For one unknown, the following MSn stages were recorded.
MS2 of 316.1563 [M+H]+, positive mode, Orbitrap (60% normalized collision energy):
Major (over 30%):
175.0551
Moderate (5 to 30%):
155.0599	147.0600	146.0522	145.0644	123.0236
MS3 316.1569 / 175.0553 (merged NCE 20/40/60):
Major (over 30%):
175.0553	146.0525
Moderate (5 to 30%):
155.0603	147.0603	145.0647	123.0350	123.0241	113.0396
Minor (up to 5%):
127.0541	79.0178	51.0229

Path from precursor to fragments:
C16H19FN5O+, minus C5H11N5 gives C11H8FO+
{"formula": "C16H18FN5O", "smiles": "CCCCn1nnnc1NCc1ccc(-c2ccc(F)cc2)o1"}
